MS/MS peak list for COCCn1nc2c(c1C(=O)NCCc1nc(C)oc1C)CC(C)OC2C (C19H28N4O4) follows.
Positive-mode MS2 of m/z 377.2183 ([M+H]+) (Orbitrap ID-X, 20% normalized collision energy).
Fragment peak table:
major (30-100%) at m/z 124.0756	237.1236	377.2183.
moderate (5-30%) at m/z 141.1022	167.0816	211.1443	345.1921	359.2077.
